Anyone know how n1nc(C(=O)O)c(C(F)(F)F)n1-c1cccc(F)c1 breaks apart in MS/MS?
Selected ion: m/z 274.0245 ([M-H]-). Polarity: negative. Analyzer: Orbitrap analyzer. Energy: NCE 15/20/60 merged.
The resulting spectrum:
strong (>30%): 122.0034 142.0096 162.0154 182.0217 202.0278
medium (5-30%): 50.0032 88.0001 160.0198 230.0338 [C9H4F4N3-]
weak (<5%): 74.0032 132.0253 180.0261
